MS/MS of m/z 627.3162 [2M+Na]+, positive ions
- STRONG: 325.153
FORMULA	C17H22N2O3
FRAGMENTS	325.153 C17H22N2NaO3+
RDBE	8
INSTRUMENT	Bruker timsTOF Pro 2
COLLISION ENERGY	60 eV
CCS	247.4
